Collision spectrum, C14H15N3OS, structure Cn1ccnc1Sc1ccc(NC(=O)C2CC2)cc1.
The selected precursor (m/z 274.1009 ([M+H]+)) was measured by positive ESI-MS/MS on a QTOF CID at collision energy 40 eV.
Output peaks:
strong (>30%): 71.9917 93.0582 113.0175
medium (5-30%): 124.0222 206.0751
weak (<5%): 86.0070 160.0763 274.1014
Ion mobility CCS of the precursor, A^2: 168.3
